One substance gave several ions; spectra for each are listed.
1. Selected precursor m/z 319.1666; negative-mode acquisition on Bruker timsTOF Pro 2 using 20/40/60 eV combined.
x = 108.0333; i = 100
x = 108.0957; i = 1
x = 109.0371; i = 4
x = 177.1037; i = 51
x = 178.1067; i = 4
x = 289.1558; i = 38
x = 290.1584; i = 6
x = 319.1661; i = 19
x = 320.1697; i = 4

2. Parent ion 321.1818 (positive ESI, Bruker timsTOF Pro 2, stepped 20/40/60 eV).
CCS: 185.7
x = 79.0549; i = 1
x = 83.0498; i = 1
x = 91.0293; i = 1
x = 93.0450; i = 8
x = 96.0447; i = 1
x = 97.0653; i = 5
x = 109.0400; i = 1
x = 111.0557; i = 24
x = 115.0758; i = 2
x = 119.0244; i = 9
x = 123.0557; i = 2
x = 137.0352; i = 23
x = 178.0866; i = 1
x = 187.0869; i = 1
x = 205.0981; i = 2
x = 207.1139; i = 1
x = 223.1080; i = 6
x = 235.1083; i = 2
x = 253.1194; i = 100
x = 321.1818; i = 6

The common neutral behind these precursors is 320.1739 from 319.1666 as [M-H]-, 320.1745 from 321.1818 as [M+H]+.
FORMULA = C17H24N2O4
FRAGMENTS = from the [M+H]+ precursor, 253.1194 C12H17N2O4+; 137.0352 C6H5N2O2+; 119.0244 C6H3N2O+; 111.0557 C5H7N2O+; 93.0450 C5H5N2+
SMILES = O=C(Nc1ccc(OC2CCCC2)nc1)C1(CO)CCOCC1
